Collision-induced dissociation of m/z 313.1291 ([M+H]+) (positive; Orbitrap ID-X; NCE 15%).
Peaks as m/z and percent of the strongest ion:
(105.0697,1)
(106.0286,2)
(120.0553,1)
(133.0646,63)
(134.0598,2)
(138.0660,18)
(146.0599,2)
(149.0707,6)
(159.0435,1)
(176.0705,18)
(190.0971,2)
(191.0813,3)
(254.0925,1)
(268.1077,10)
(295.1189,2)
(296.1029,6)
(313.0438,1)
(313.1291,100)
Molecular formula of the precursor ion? C16H17N4O3+. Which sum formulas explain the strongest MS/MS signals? 296.1029 C16H14N3O3+, 268.1077 C15H14N3O2+, 191.0813 C10H11N2O2+, 176.0705 C10H10NO2+, 149.0707 C8H9N2O+, 133.0646 C9H9O+. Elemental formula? C16H16N4O3. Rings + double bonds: 11. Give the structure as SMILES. CC(=NNC(=O)c1cccnc1)c1ccccc1OCC(N)=O.
